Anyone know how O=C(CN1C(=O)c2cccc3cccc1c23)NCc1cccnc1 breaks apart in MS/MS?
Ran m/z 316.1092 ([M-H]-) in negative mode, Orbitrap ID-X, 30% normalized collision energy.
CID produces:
- 168.045, 56
- 181.052, 34
- 182.060, 100
- 316.108, 32
